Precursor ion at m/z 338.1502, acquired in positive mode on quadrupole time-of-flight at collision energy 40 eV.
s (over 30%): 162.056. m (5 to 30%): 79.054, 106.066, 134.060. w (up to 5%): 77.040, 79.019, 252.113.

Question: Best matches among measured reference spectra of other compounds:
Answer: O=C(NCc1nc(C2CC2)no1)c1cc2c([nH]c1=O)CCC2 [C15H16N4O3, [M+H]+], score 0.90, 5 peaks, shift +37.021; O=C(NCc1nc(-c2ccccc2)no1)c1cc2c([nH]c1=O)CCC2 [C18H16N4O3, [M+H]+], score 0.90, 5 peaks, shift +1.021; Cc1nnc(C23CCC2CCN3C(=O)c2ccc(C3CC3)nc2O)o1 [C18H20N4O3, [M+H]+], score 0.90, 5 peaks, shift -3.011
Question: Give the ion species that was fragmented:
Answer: [M+H-CH3OH]+
Question: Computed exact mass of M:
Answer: 369.1689
Question: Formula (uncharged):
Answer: C20H23N3O4
Question: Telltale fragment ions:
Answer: 77.040 = phenyl
Question: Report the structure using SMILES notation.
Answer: CCc1[nH]c(C(=O)Nc2ccccc2N2CCCC2=O)c(C)c1C(=O)OC
Question: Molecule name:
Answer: methyl 2-ethyl-4-methyl-5-{[2-(2-oxopyrrolidin-1-yl)phenyl]carbamoyl}-1H-pyrrole-3-carboxylate
